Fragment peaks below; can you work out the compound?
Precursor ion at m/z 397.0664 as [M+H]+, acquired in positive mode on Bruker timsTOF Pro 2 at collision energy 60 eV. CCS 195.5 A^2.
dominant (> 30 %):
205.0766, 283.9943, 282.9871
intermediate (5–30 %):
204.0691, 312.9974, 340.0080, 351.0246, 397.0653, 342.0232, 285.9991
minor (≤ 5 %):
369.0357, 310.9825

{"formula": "C19H17BrN4O", "smiles": "NC1CCN(C(=O)c2cc(-c3ccncc3)nc3ccc(Br)cc23)C1"}
